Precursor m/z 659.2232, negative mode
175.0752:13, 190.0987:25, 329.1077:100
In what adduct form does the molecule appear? [2M-H]-. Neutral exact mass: 330.1150. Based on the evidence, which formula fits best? C16H18N4O2S. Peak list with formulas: 329.1077 C16H17N4O2S-, 190.0987 C10H12N3O-. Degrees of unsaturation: 10. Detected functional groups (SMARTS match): amide, pyridine, thiophene, pyrazole. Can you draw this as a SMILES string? Cc1nc2c(c(C)c1CC(=O)NCc1cccs1)c(=O)[nH]n2C. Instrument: Bruker timsTOF Pro 2. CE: stepped 20/40/60 eV. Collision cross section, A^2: 243.9.
